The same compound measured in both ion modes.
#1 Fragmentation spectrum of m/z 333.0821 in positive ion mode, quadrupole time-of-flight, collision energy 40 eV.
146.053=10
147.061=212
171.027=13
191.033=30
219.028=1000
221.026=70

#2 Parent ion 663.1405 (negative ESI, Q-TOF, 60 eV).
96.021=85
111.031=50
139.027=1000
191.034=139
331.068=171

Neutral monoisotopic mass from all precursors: 332.0748 from 333.0821 as [M+H]+, 332.0739 from 663.1405 as [2M-H]-.
- What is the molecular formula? C15H13FN4O2S
- Peak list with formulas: from the [M+H]+ precursor, 219.028 C12H8FOS+, 191.033 C11H8FS+
- Compound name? 4-(4-fluorophenyl)-5-methyl-N-[(5-oxo-4,5-dihydro-1H-1,2,4-triazol-3-yl)methyl]thiophene-2-carboxamide
- What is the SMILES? Cc1sc(C(=O)NCc2n[nH]c(=O)[nH]2)cc1-c1ccc(F)cc1
